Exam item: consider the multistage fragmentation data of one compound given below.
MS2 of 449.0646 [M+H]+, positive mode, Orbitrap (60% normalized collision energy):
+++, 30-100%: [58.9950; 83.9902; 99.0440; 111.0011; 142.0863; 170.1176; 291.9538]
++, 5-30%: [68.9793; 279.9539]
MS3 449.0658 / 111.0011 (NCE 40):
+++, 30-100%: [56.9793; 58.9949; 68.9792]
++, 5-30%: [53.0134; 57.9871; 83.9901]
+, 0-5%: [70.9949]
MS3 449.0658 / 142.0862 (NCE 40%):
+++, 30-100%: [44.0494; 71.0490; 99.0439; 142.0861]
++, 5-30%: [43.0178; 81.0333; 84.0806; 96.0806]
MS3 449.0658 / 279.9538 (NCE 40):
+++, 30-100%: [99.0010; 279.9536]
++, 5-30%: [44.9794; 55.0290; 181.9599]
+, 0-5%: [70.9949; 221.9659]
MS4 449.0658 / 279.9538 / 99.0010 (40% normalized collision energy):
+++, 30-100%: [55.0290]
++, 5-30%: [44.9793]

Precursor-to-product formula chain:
C19H22BrN4O2S+, minus C12H10BrN3S gives C7H12NO2+
C19H22BrN4O2S+, minus C9H15NO2 gives C10H7BrN3S+
1. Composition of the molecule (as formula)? C19H21BrN4O2S
2. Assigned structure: CCOC(=O)C1CCCN(Cc2cn3c(-c4ccc(Br)cc4)nnc3s2)C1
